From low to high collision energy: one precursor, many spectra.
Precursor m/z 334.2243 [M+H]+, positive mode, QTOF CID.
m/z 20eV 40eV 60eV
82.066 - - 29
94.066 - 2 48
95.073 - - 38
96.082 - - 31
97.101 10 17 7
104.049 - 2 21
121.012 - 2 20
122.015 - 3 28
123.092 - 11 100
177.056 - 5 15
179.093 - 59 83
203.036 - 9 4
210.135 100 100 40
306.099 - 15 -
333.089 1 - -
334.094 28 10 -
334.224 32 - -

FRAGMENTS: 210.135 C9H16N5O+, 179.093 C8H11N4O+, 104.049 C7H6N+, 97.101 C7H13+, 96.082 C6H10N+, 95.073 C6H9N+, 94.066 C6H8N+, 82.066 C5H8N+
FORMULA: C17H27N5O2
SMILES: C(C)C1CCCC1C(=O)N1CCC(c2n[nH]c(C(=O)NC)n2)CC1
NAME: 3-[1-(2-ethylcyclopentanecarbonyl)piperidin-4-yl]-N-methyl-1H-1,2,4-triazole-5-carboxamide
